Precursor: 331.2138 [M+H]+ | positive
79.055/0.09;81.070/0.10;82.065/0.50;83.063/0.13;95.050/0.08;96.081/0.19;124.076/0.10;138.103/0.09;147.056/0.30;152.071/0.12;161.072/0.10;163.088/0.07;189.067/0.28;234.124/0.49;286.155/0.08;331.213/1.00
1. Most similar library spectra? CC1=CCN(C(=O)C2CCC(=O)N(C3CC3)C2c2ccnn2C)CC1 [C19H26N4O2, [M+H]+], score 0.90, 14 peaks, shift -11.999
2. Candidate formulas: C16H31N2O3P (-2.1 ppm), C18H26N4O2 (+2.9 ppm), C13H27ClN8 (+5.5 ppm), C23H26N2 (-9.3 ppm); 19 CHNOPSFCl formulas within 10 ppm
3. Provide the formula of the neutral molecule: C18H26N4O2
4. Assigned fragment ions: 234.124 C12H16N3O2+; 189.067 C10H9N2O2+; 161.072 C9H9N2O+; 152.071 C8H10NO2+; 147.056 C8H7N2O+; 96.081 C6H10N+; 83.063 C4H7N2+; 82.065 C5H8N+
5. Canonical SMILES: CCN1C(=O)CCC(C(=O)N2CC=C(C)CC2)C1c1ccnn1C
6. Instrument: Bruker timsTOF Pro 2
7. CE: 20/40/60 eV combined
8. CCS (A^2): 182.3
